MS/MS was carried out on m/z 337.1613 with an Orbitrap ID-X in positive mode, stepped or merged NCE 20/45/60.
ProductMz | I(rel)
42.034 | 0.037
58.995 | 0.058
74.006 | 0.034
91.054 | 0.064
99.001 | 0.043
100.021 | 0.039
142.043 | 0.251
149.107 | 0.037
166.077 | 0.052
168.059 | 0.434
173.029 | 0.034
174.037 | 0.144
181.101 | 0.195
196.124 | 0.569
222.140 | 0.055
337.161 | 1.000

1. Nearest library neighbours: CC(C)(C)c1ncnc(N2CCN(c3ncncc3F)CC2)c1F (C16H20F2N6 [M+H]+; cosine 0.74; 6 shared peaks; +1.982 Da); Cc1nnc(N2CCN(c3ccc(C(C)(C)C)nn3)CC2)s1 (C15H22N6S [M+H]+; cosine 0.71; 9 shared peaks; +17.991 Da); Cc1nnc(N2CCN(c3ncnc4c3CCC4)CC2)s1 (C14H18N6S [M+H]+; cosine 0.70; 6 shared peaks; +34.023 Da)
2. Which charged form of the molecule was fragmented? [M+H]+
3. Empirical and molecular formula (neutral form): C15H21FN6S
4. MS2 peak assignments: 196.124 C10H15FN3+; 168.059 C7H10N3S+; 142.043 C5H8N3S+
5. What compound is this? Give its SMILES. Cc1nnc(N2CCN(c3ncnc(C(C)(C)C)c3F)CC2)s1
